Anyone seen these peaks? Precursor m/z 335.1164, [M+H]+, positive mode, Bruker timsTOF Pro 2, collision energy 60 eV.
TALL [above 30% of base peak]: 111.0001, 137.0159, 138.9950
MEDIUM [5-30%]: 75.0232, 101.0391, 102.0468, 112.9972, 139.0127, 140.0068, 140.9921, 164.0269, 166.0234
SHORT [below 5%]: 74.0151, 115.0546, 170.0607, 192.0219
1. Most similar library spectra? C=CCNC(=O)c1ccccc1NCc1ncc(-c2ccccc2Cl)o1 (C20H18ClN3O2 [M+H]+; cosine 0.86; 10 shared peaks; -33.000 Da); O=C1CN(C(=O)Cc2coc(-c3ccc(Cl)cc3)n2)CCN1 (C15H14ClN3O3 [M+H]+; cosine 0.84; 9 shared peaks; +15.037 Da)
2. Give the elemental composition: C17H19ClN2O3
3. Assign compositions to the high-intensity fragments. 164.0269 C9H7ClN+, 111.0001 C6H4Cl+, 75.0232 C6H3+
4. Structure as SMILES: CC1(C)COCCN1C(=O)Cc1coc(-c2ccc(Cl)cc2)n1
